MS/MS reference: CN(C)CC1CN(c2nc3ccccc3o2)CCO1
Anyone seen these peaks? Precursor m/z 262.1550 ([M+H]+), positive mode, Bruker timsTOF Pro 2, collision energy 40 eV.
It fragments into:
# tall
161.071 [C9H9N2O+]
# medium
84.081 [C5H10N+], 91.054, 120.045 [C7H6NO+], 134.060, 173.071 [C10H9N2O+], 217.096
# short
77.038 [C6H5+], 92.050 [C6H6N+], 93.033, 106.066, 117.058, 135.056 [C7H7N2O+], 147.056 [C8H7N2O+], 191.085
Ion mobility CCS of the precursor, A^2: 153.1
